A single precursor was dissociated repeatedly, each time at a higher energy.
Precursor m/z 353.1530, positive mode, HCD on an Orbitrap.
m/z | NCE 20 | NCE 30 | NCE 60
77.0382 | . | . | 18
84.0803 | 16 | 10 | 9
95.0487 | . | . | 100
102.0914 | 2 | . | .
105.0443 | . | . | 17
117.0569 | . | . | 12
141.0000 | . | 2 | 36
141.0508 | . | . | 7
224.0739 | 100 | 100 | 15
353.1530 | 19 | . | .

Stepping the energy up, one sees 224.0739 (C11H14NO2S+) lose its lead to 95.0487 (C6H7O+).
adduct: [M+H]+
fragments: 224.0739 C11H14NO2S+; 141.0000 C6H5O2S+; 105.0443 C6H5N2+; 95.0487 C6H7O+; 84.0803 C5H10N+; 77.0382 C6H5+
formula: C17H24N2O4S
smiles: O=C(NCC1CCCO1)C1CCCCN1S(=O)(=O)c1ccccc1
